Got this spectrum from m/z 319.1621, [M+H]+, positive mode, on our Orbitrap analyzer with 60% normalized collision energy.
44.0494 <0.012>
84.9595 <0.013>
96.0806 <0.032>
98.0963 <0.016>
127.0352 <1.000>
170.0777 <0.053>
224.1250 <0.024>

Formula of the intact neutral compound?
C18H20F2N2O
Fragment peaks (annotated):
170.0777 C9H10F2N+, 127.0352 C7H5F2+, 96.0806 C6H10N+
For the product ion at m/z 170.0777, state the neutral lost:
C9H11NO
Annotated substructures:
tertiary amine; benzene ring; pyridine; piperidine; aryl fluoride
Give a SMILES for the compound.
Fc1cccc(F)c1CN1CCCC(COc2ccncc2)C1
